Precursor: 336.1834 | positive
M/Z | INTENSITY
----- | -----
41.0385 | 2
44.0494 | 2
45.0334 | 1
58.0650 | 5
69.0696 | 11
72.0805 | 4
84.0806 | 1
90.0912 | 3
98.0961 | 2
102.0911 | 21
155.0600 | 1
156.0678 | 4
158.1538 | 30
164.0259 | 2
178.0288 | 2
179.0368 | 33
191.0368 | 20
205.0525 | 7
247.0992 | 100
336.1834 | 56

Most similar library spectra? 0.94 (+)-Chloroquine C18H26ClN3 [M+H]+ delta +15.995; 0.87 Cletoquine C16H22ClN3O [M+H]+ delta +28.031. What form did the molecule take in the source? [M+H]+. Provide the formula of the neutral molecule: C18H26ClN3O. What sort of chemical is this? Aminoquinolines and derivatives. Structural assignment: CCN(CCO)CCCC(C)Nc1ccnc2cc(Cl)ccc12. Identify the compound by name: Hydroxychloroquine. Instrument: Orbitrap ID-X. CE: stepped or merged NCE 20/30/60.
